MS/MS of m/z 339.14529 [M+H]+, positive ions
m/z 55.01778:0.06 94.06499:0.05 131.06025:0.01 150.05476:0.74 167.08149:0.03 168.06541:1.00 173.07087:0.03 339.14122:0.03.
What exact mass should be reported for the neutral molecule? 338.1379. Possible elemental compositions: C9H20FN8O3P (0.0 ppm), C18H18N4O3 (+0.4 ppm), C18H26O2S2 (+1.7 ppm), C15H22ClF3N2O (+2.2 ppm), C15H24F2O4S (+5.0 ppm); 28 CHNOPSFCl formulas within 5 ppm. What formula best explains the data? C18H18N4O3. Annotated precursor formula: C18H19N4O3+. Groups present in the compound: amide; benzene ring; pyridine. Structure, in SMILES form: Cc1cc(C)c(C(=O)NCCc2nc(-c3ccccc3)no2)c(=O)[nH]1. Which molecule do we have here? EiM08-38895. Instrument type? Orbitrap ID-X. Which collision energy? NCE 20/30/60 merged.
